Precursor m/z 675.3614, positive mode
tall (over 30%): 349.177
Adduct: [2M+Na]+
Neutral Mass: 326.1855
Formula: C17H22N6O
Instrument: Bruker timsTOF Pro 2
Collision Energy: 40 eV
Ccs: 273.1
